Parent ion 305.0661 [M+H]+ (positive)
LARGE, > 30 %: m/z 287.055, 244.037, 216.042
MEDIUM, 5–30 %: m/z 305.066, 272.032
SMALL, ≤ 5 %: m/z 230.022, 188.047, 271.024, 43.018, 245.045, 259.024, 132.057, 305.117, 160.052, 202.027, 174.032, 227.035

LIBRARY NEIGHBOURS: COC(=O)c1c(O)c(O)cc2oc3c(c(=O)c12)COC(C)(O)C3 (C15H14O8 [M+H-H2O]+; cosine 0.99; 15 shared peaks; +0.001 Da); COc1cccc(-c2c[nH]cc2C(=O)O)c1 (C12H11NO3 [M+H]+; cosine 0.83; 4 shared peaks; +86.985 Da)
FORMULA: C15H12O7
PRECURSOR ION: C15H13O7+
NEUTRAL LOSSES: H2O (water) to 287.055
GROUPS: carboxylic acid; phenol; methoxy; benzene ring
SMILES: COc1cc2oc3c(c(=O)c2c(C(=O)O)c1O)COC(C)=C3
INSTRUMENT: Orbitrap ID-X
COLLISION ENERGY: merged NCE 15/20/60
